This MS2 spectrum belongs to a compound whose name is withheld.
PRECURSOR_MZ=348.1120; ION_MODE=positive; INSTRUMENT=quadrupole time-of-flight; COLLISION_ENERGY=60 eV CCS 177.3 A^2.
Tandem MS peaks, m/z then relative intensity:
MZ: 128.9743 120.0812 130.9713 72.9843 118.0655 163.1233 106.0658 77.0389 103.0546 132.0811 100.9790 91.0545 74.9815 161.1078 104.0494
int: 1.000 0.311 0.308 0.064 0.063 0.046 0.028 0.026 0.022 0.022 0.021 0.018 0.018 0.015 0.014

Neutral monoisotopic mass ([M+H]+): 348.1120 - 1.0073 = 347.1047 Da
Of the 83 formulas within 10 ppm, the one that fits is C17H18ClN3O3 (+3.0 ppm, RDBE 10).
How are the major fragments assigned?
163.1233 C10H15N2+, loss of C7H4ClNO3
128.9743 C5H2ClO2+, loss of C12H17N3O
120.0812 C8H10N+, loss of C9H9ClN2O3
118.0655 C8H8N+, loss of C9H11ClN2O3
72.9843 C3H2Cl+, loss of C14H17N3O3
Fragment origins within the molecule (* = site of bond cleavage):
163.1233 *N1CCN(c2ccccc2)CC1
128.9743 *C(=O)c1ccc(Cl)o1
With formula C17H18ClN3O3, the structure that explains the spectrum is O=C(NCC(=O)N1CCN(c2ccccc2)CC1)c1ccc(Cl)o1.
